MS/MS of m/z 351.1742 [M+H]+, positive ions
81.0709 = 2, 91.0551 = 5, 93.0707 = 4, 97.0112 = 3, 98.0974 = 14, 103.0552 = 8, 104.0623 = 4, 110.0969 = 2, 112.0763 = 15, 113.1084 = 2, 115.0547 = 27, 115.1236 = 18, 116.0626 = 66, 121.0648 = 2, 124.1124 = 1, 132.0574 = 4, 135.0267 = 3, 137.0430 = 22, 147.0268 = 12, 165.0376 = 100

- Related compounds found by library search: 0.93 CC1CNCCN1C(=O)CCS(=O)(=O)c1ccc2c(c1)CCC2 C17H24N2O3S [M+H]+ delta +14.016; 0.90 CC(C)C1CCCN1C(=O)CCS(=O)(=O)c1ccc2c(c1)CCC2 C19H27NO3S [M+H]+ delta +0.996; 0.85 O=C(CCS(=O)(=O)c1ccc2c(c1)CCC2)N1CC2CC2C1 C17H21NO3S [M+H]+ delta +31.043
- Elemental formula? C18H26N2O3S
- Fragment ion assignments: 165.0376 C9H9OS+, 116.0626 C9H8+, 115.0547 C9H7+
- Structure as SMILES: CC1CN(C(=O)CCS(=O)(=O)c2ccc3c(c2)CCC3)CC(C)N1
- MS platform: Bruker timsTOF Pro 2
- Which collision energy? 60 eV
- Collision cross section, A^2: 183.3
